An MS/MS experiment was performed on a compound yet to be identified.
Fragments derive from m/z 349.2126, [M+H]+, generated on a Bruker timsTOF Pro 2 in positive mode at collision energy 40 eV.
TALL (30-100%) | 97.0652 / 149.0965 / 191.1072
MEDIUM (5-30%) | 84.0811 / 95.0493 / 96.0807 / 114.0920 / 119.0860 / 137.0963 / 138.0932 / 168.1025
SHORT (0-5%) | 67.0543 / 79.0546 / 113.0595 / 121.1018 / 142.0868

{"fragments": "191.1072 C12H15O2+, 168.1025 C9H14NO2+, 149.0965 C10H13O+, 137.0963 C9H13O+, 97.0652 C6H9O+", "formula": "C19H28N2O4", "groups": "amide, benzene ring", "smiles": "c1c(C)cc(C)c(C)c1OCCC(=O)NCC1(C(N)=O)CCOCC1"}
